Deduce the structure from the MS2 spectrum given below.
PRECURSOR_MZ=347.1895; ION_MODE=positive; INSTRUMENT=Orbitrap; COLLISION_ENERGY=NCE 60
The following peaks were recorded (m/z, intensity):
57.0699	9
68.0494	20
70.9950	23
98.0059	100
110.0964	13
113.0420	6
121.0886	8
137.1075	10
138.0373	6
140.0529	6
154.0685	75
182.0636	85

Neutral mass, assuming [M+H]+: 347.1895 - 1.0073 = 346.1822 Da.
Neutral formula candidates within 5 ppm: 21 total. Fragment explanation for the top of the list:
C10H22N10O4 -0.9 ppm, 61%
C18H26N4OS -1.5 ppm, 100%
C10H28ClFN8S -2.3 ppm, 28%
C11H23FN10S +3.0 ppm, 76%
C15H27FN4O2S -4.8 ppm, 100%
Coverage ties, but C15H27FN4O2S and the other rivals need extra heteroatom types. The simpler C18H26N4OS is right (-1.5 ppm; RDBE 8).
Given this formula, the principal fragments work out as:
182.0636 C9H12NOS+, loss of C9H15N3
154.0685 C8H12NS+, loss of C10H15N3O
137.1075 C8H13N2+, loss of C10H14N2OS
98.0059 C4H4NS+, loss of C14H23N3O
57.0699 C4H9+, loss of C14H18N4OS; butyl cation
With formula C18H26N4OS, the structure that explains the spectrum is O=C(c1sc(C(C)(C)C)nc1C)N(C)Cc1cnc(C(C)C)nc1.
